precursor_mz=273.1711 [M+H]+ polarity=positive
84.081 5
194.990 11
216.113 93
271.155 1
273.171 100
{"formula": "C15H20N4O", "smiles": "c1(C)nc2cc(OC)ccc2nc1N1CCN(C)CC1", "instrument": "Orbitrap ID-X", "collision_energy": "NCE 20"}
